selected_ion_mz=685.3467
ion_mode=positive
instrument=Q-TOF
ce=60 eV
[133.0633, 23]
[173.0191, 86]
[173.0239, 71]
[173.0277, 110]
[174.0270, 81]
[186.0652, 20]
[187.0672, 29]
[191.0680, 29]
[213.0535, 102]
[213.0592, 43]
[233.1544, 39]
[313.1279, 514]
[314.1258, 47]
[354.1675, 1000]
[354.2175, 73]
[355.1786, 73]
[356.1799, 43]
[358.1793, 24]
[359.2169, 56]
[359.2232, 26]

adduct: [2M+Na]+
formula: C19H25NO4
fragments: 354.1675 C19H25NNaO4+; 213.0535 C13H9O3+; 173.0239 C10H5O3+
rdbe: 8
groups: amide, methoxy, benzene ring, morpholine
smiles: C=CCOc1ccc(C(=O)N2CCOC(C3CCC3)C2)cc1OC
